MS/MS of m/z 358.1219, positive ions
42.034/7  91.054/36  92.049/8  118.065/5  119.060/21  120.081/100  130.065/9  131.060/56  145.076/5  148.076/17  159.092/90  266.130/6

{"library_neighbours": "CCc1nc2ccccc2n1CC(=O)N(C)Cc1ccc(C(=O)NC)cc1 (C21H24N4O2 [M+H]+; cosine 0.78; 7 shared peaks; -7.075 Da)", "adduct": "[M+H]+", "neutral_mass": "357.1147", "candidate_formulas": "C18H19N3O3S (-0.2 ppm), C14H23F3NO2PS (+2.0 ppm), C12H20N7O2PS (+2.6 ppm); 43 CHNOPSFCl formulas within 5 ppm", "formula": "C18H19N3O3S", "groups": "amide, aniline nitrogen, sulfonamide, benzene ring", "smiles": "CN(C(=O)CN1c2ccccc2N(C2CC2)S1(=O)=O)c1ccccc1", "instrument": "Orbitrap ID-X", "collision_energy": "NCE 60%"}
